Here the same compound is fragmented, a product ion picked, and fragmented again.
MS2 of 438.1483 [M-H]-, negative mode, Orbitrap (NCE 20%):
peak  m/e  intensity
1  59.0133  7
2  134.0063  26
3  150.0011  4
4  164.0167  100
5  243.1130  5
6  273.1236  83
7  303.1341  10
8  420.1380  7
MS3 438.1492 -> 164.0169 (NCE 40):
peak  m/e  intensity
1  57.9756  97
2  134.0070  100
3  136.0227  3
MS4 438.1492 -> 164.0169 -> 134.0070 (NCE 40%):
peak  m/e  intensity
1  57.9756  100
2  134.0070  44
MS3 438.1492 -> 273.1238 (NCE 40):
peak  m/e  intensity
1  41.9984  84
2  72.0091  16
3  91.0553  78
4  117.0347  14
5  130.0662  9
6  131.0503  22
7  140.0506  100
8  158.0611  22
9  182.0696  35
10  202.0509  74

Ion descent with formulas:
C23H24N3O4S- -(C15H18N2O3)-> C8H6NOS- -(CH2O)-> C7H4NS-
C23H24N3O4S- -(C8H7NOS)-> C15H17N2O3-
Formula	C23H25N3O4S
Smiles	O=C(NC(Cc1ccccc1)C(=O)N1CCCC1)C(O)C(O)c1nc2ccccc2s1
